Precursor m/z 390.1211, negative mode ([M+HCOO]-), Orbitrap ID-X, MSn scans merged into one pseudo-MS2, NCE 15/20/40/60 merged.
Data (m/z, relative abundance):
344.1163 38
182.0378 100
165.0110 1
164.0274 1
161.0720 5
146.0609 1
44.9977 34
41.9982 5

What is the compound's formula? C18H20ClN3O2. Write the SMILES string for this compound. Cn1nc2c(cc1=O)CC(NC(=O)CCc1cccc(Cl)c1)CC2.
